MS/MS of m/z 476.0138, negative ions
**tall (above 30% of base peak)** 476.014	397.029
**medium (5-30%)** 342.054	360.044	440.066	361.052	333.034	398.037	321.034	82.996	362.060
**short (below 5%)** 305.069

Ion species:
[M-H]-
What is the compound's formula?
C20H14Cl2FN5O2S
SMILES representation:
N(c1ccc(F)c(Cl)c1)c1ncnc2ccc(-c3cnc(Cl)c(NS(C)(=O)=O)c3)cc12
Instrument:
Orbitrap ID-X
Which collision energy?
NCE 20/45/60 merged
